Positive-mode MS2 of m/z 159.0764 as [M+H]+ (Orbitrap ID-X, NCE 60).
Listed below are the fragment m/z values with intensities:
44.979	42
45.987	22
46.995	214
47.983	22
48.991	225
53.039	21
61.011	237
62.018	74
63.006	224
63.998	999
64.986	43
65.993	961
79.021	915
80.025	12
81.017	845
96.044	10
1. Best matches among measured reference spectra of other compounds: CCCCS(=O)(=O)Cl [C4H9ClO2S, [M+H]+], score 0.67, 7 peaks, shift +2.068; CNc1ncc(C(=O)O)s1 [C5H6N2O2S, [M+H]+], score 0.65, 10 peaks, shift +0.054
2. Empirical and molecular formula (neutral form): C6H10N2O3
